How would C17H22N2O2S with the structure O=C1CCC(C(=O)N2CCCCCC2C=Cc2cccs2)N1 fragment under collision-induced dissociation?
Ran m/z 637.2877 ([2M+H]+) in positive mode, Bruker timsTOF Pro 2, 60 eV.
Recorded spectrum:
large	191.089 [C12H15S+], 98.096 [C6H12N+], 84.045 [C4H6NO+], 97.011, 208.116 [C12H18NS+]
medium	123.027 [C7H7S+], 107.086 [C8H11+]
